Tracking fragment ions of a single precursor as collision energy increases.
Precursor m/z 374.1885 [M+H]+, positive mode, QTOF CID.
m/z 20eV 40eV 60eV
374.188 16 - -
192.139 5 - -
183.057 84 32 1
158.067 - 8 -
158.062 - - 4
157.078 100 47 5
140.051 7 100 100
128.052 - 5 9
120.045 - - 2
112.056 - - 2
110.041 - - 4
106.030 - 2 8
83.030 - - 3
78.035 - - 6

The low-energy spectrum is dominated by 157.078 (C7H10FN2O+), the high-energy spectrum by 140.051 (C7H7FNO+).
1. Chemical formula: C20H24FN3O3
2. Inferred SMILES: COc1ccnc(CNC(=O)NC2CC(Oc3ccccc3)C2(C)C)c1F
